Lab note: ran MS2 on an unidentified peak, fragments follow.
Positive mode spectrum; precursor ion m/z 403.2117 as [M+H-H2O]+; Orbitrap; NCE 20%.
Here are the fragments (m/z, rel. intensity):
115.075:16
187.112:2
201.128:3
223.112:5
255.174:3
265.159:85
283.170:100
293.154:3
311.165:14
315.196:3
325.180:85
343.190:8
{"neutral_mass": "420.2148", "precursor_ion": "C23H31O6+", "fragments": "343.190 C21H27O4+, 325.180 C21H25O3+, 311.165 C20H23O3+, 283.170 C19H23O2+, 265.159 C19H21O+, 223.112 C16H15O+, 201.128 C14H17O+, 115.075 C6H11O2+", "formula": "C23H32O7", "rdbe": "8", "smiles": "COC(=O)C1(C)CCC(O)C2(C)c3c(O)cc(C(C)C)cc3C(O)C(OC(C)=O)C12"}
